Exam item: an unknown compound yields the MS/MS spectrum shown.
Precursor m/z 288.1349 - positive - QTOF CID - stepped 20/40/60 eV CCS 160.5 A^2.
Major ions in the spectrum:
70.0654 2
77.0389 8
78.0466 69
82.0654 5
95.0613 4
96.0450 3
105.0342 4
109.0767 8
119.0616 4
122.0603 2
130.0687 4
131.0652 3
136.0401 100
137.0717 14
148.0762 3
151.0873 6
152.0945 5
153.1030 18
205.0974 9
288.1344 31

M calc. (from [M+H]+): 288.1349 - 1.0073 = 287.1276 Da
28 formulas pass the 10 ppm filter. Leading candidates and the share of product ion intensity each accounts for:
C15H17N3O3 +2.2 ppm, 97%
C10H18ClN7O +5.2 ppm, 97%
C9H18N7O2P +5.8 ppm, 97%
C8H14FN9O2 +7.6 ppm, 97%
Tied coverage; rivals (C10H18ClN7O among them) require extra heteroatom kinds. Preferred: C15H17N3O3, +2.2 ppm, RDBE 9.
Identify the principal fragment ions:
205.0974 C11H13N2O2+, loss of C4H5NO
153.1030 C8H13N2O+, loss of C7H5NO2
137.0717 C7H9N2O+, loss of C8H9NO2
136.0401 C7H6NO2+, loss of C8H12N2O
109.0767 C6H9N2+, loss of C9H9NO3
78.0466 C6H6+, loss of C9H12N3O3
77.0389 C6H5+, loss of C9H13N3O3; phenyl
Here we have N-[(5-methyl-1,2-oxazol-3-yl)methyl]-N-[(2-nitrophenyl)methyl]cyclopropanamine, C15H17N3O3, whose SMILES is Cc1cc(CN(Cc2ccccc2[N+](=O)[O-])C2CC2)no1.
